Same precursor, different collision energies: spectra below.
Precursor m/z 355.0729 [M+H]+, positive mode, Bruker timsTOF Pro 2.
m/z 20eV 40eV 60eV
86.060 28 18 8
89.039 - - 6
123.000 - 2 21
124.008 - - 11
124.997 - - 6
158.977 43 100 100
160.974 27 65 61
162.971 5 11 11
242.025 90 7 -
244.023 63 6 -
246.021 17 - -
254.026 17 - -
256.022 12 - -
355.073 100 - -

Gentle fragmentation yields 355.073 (C15H17Cl2N4O2+) as the main ion, while stronger fragmentation makes 158.977 (C7H5Cl2+) the main ion.
Assigned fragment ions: 254.026 C11H10Cl2N3+; 242.025 C10H10Cl2N3+; 158.977 C7H5Cl2+; 124.008 C7H5Cl+; 123.000 C7H4Cl+; 86.060 C4H8NO+
Give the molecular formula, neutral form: C15H16Cl2N4O2
Suggested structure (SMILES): O=C(Nc1ccnn1Cc1ccc(Cl)cc1Cl)C1CNCCO1
